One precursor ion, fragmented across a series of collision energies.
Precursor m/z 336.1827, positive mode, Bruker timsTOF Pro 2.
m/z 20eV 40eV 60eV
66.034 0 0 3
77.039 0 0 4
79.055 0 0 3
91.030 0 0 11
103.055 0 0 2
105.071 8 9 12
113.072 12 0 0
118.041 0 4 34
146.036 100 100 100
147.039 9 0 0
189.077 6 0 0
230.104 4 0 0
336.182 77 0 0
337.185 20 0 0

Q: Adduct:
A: [M+H]+
Q: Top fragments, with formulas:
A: 146.036 C7H4N3O+, 118.041 C6H4N3+, 113.072 C5H9N2O+, 105.071 C8H9+, 91.030 C5H3N2+
Q: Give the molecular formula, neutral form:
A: C19H21N5O
Q: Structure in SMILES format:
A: Cc1cccc(CN2CCN(C(=O)c3cnn4cccnc34)CC2)c1
